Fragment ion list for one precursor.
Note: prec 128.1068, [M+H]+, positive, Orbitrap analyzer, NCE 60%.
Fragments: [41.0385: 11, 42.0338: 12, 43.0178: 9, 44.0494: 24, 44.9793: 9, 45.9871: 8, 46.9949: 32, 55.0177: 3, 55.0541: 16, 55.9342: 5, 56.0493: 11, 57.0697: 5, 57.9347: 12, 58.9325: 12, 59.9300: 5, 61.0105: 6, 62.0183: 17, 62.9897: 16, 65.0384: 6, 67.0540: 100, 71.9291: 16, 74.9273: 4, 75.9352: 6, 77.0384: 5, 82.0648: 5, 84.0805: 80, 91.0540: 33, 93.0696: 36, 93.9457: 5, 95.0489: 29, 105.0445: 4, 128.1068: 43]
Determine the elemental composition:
C7H13NO
Which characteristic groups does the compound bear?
alcohol; secondary amine; piperidine; pyrrolidine
Candidate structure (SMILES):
OC1CC2CCC(C1)N2
Can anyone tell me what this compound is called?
Nortropine
